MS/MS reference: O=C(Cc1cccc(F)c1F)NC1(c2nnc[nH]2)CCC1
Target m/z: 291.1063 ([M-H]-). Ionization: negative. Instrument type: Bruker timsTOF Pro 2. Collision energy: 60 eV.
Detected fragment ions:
DOMINANT, >30% | 68.026,109.052
INTERMEDIATE, 5-30% | 105.034,120.056,127.036,137.082
MINOR, <5% | 113.001,137.086,153.015
